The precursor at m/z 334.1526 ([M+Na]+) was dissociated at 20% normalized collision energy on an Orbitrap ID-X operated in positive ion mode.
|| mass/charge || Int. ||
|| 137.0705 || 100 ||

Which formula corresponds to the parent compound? C18H21N3O2
